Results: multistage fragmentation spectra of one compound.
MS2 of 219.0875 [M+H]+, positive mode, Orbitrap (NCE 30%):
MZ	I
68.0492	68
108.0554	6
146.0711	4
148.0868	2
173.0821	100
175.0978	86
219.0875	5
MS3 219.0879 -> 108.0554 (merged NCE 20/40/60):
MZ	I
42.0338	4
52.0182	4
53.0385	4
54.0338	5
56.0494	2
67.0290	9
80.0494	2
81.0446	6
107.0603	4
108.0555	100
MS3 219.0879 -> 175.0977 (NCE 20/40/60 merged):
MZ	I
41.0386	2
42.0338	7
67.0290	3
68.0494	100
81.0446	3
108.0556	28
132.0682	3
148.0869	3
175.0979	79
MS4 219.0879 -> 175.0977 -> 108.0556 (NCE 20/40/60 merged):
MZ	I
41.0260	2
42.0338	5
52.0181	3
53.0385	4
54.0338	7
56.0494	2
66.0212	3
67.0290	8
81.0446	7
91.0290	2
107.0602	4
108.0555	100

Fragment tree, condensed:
C10H11N4O2+ -(CO2)-> C9H11N4+
1. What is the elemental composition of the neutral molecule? C10H10N4O2
2. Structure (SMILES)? Cc1cnc(-c2ccn(C)n2)nc1C(=O)O
